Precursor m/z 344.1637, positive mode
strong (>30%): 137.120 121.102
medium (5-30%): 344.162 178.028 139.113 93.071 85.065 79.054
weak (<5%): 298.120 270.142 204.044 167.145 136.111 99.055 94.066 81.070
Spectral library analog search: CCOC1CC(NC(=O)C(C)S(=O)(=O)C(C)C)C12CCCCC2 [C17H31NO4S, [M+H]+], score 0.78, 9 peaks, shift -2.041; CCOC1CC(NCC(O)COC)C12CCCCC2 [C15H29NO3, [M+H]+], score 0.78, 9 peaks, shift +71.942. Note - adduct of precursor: [M+H]+. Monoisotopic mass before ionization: 343.1566. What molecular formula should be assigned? C15H25N3O4S. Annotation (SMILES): CCOC1CC(NS(=O)(=O)c2c(N)noc2C)C12CCCCC2. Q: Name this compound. 3-amino-N-{3-ethoxyspiro[3.5]nonan-1-yl}-5-methyl-1,2-oxazole-4-sulfonamide. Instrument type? Bruker timsTOF Pro 2. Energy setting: 20 eV. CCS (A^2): 272.3.
